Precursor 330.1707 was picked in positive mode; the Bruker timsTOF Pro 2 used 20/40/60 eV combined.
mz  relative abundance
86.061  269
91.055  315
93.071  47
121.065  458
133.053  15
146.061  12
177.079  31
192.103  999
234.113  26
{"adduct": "[M+H]+", "formula": "C19H23NO4", "smiles": "CCc1ccc(C2COCCN2C(=O)Cc2ccccc2OC)o1"}
